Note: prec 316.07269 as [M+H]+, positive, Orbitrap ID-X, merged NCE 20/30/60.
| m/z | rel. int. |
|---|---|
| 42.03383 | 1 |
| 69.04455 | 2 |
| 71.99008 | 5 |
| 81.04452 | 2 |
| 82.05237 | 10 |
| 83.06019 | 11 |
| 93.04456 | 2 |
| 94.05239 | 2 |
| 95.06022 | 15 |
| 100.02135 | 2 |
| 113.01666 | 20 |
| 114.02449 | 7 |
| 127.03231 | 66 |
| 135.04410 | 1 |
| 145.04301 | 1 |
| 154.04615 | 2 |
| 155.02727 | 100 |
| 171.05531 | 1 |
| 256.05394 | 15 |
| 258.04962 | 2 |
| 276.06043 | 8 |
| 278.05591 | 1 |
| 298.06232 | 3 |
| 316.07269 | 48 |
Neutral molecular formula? C13H12F3N3OS
Structure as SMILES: c1(C(F)(F)F)ccccc1NC(=O)CSc1nccn1C
